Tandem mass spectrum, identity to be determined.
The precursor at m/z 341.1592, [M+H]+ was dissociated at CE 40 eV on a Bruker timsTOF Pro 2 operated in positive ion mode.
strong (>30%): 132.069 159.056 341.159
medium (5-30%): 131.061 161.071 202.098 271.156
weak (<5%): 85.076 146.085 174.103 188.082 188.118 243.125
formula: C16H19F3N4O
smiles: CC(N1CCN(C(=O)c2ccc3c(c2)ncn3C)CC1)C(F)(F)F
name: 1-methyl-5-[4-(1,1,1-trifluoropropan-2-yl)piperazine-1-carbonyl]-1H-1,3-benzodiazole
